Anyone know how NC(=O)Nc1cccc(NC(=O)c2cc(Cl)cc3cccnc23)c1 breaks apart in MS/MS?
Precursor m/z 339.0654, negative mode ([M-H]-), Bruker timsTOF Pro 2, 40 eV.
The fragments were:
{"data": [[133.041,100.0,"C7H5N2O-"],[162.013,7.3,"C9H5ClN-"],[296.061,6.3,"C16H11ClN3O-"],[90.034,4.5,"C6H4N-"],[134.040,2.4]]}
Collision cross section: 184.2
